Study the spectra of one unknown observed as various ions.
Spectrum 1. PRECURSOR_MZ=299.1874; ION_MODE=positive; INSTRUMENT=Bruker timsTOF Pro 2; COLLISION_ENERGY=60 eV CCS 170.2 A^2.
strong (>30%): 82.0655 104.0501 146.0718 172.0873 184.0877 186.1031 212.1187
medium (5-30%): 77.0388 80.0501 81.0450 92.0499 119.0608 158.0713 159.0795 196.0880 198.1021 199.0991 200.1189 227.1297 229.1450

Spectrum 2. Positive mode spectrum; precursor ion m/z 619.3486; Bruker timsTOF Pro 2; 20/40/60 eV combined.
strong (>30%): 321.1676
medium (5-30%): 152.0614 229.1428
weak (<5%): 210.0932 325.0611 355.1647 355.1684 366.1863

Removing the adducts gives 298.1801 from 299.1874 as [M+H]+, 298.1797 from 619.3486 as [2M+Na]+.
{"formula": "C17H22N4O", "fragments": "from the [M+H]+ precursor, 184.0877 C11H10N3+; 172.0873 C10H10N3+; 146.0718 C8H8N3+; 104.0501 C7H6N+; 82.0655 C5H8N+", "smiles": "CCCC(=O)N1CCC(c2nc(-c3ccccc3)n[nH]2)CC1"}
